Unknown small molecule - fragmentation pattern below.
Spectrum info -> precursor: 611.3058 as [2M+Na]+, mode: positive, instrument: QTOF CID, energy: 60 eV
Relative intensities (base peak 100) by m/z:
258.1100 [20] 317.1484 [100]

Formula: C15H22N2O4
Name: 2-[3-hydroxy-1-(2-propylfuran-3-carbonyl)piperidin-3-yl]acetamide
Smiles: CCCc1occc1C(=O)N1CCCC(O)(CC(N)=O)C1
